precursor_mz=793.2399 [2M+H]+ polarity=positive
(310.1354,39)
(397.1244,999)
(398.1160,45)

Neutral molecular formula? C19H17FN6OS
Which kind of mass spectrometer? Bruker timsTOF Pro 2
Collision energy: 20 eV
CCS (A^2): 272.8
